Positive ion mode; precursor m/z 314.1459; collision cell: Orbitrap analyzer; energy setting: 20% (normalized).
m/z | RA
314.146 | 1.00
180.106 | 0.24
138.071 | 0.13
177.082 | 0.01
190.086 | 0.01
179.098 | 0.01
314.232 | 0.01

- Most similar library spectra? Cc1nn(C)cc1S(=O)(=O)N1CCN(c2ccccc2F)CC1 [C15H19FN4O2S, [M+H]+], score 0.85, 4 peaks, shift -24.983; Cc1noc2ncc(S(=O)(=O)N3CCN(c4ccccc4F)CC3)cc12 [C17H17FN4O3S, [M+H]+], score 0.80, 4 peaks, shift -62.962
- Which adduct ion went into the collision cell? [M+H]+
- Which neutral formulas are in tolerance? C18H17F2N3 (-1.4 ppm), C12H25ClFN3OS (-1.5 ppm), C9H20FN5O6 (-3.6 ppm), C13H15N9O (-4.3 ppm); 16 CHNOPSFCl formulas within 5 ppm
- What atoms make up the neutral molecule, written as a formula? C18H17F2N3
- Exercise: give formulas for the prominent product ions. 180.106 C10H13FN2+; 138.071 C8H9FN+
- Canonical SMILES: C(#N)c1ccc(CN2CCN(c3ccccc3F)CC2)c(F)c1
